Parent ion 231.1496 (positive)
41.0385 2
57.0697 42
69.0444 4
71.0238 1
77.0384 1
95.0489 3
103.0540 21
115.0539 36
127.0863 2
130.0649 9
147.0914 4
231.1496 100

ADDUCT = [M+H]+
FORMULA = C14H18N2O
FRAGMENTS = 115.0539 C9H7+, 103.0540 C8H7+, 57.0697 C4H9+
DIAGNOSTIC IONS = 57.0697 = butyl cation
GROUPS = amide; benzene ring
SMILES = CC(C)(C)C(=O)N1N=CCC1c1ccccc1
INSTRUMENT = Orbitrap ID-X
COLLISION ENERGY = stepped or merged NCE 15/20/30/60
